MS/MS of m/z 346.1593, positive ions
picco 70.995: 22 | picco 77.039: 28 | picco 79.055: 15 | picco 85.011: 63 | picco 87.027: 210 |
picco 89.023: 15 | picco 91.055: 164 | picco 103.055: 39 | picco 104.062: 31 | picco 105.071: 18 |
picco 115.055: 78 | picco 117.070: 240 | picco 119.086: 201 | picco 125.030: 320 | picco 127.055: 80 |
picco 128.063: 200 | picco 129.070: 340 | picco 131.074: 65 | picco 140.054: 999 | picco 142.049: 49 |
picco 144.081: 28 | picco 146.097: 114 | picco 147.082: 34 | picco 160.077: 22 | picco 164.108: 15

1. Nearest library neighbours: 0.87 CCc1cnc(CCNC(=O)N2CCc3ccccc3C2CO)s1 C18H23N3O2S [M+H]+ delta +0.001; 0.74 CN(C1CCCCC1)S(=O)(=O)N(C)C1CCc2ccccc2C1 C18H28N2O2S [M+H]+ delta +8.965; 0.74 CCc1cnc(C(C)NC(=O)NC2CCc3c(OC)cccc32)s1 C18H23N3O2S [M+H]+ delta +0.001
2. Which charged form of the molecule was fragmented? [M+H]+
3. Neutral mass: 345.1511
4. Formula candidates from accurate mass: C13H18F3N7O (-1.4 ppm), C9H25FN7O2PS (+2.4 ppm), C18H23N3O2S (+2.7 ppm), C12H23ClF3N5O (-6.7 ppm); 59 CHNOPSFCl formulas within 10 ppm
5. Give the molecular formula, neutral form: C18H23N3O2S
6. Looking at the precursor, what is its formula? C18H24N3O2S+
7. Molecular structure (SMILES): CCc1cnc(C(C)NC(=O)N2CCc3ccccc3C2CO)s1
8. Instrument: Bruker timsTOF Pro 2
9. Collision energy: 60 eV
10. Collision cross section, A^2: 184.8
